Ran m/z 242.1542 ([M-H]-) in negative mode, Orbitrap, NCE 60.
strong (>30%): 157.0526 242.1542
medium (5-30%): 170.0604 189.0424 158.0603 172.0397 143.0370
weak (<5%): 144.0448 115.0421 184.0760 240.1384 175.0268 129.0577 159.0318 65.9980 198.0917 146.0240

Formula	C16H21NO
Smiles	CCCCCCCc1cc(=O)c2ccccc2[nH]1
Name	2-heptylquinolin-4(1H)-one
Reported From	Ruta graveolens, Pseudomonas aeruginosa
